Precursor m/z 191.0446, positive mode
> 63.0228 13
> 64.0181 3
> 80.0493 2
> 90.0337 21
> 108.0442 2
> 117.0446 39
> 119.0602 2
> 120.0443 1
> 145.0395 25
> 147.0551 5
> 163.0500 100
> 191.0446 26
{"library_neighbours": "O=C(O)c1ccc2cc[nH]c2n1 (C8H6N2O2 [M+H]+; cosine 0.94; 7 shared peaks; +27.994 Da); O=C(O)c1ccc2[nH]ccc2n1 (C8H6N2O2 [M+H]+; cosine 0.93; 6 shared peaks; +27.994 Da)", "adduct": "[M+H]+", "formula": "C9H6N2O3", "fragments": "163.0500 C8H7N2O2+, 145.0395 C8H5N2O+, 117.0446 C7H5N2+", "groups": "carboxylic acid; pyridine", "name": "5-oxo-5,6-dihydro-1,6-naphthyridine-2-carboxylic acid", "smiles": "O=C(O)c1ccc2c(=O)[nH]ccc2n1", "instrument": "Orbitrap ID-X, MSn scans merged into one pseudo-MS2", "collision_energy": "merged NCE 20/30/40/60"}
